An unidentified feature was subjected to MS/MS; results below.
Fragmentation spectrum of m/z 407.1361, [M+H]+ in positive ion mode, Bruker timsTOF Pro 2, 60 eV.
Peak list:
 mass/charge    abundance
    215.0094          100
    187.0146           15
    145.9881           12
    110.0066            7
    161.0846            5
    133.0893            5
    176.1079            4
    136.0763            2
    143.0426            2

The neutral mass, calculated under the [M+H]+ assumption, is 407.1361 - 1.0073 = 406.1288 Da.
Accurate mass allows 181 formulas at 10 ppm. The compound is C19H20F2N4O2S (+3.3 ppm, 11 rings plus double bonds).
Candidate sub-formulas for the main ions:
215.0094 C8H5F2N2OS+, loss of C11H16N2O
187.0146 C7H5F2N2S+, loss of C12H16N2O2
Fragment-to-structure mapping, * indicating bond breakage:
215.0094 *C(=O)c1cc2c(C(F)F)nn(C)c2s1
187.0146 *c1cc2c(C(F)F)nn(C)c2s1
The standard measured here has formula C19H20F2N4O2S and structure COc1cccc(N2CCC(NC(=O)c3cc4c(C(F)F)nn(C)c4s3)C2)c1.
